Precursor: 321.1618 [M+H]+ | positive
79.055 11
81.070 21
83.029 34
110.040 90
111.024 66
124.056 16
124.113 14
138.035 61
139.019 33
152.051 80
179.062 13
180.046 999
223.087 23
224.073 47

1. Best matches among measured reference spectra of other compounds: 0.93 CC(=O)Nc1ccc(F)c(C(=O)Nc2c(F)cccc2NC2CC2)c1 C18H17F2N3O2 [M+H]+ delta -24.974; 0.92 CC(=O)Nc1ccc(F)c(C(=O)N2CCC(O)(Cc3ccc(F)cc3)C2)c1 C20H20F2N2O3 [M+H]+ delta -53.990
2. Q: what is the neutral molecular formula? C17H21FN2O3
3. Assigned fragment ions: 180.046 C9H7FNO2+; 152.051 C8H7FNO+; 110.040 C6H5FN+
4. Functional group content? amide, benzene ring, morpholine, aryl fluoride
5. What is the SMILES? O=C(c1cc(NC(C)=O)ccc1F)N1CCOC2CCCCC21
6. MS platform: Bruker timsTOF Pro 2
7. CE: 40 eV
8. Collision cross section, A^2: 174.6
